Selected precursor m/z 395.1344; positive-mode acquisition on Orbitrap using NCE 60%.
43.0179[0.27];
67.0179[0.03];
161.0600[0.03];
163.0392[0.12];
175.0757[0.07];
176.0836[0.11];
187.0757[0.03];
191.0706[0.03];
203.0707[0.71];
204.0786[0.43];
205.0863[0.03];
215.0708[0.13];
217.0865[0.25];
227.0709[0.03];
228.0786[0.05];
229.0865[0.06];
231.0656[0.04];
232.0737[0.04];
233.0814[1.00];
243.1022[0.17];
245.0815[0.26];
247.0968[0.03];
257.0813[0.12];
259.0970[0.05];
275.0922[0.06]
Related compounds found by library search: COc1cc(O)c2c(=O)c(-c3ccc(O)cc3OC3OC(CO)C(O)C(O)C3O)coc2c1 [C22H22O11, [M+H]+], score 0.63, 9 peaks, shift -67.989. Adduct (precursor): [M+H]+. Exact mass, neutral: 394.1264. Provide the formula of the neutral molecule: C19H22O9. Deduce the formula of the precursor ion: C19H23O9+. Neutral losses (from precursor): C6H10O5 (an anhydrohexose) to 233.0814; C6H12O6 (a hexose) to 215.0708. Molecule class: Carbohydrates and carbohydrate conjugates. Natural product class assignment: Polyketides / Chromanes / Chromones. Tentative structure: CC(=O)Cc1cc(=O)c2c(C)cc(O)c(C3OC(CO)C(O)C(O)C3O)c2o1. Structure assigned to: Aloeresin B.
